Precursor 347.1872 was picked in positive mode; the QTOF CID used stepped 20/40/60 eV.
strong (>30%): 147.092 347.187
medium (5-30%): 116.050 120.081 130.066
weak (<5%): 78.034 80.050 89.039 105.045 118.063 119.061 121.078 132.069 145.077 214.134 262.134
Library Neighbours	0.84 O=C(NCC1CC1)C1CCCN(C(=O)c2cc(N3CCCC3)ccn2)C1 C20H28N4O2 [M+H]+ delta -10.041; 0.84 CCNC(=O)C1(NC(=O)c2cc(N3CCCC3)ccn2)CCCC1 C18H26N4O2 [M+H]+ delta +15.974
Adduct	[M+H]+
Candidate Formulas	C21H22N4O (+1.6 ppm), C13H23F5N4O (+2.1 ppm), C17H27FO6 (+2.2 ppm), C10H25ClF2N8O (-2.5 ppm), C14H27N4O4P (+8.5 ppm); 45 CHNOPSFCl formulas within 10 ppm
Formula	C21H22N4O
Precursor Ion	C21H23N4O+
Fragments	147.092 C9H11N2+; 130.066 C9H8N+; 116.050 C8H6N+
Smiles	C=CCN(Cc1cccc(C#N)c1)C(=O)c1cc(N2CCCC2)ccn1
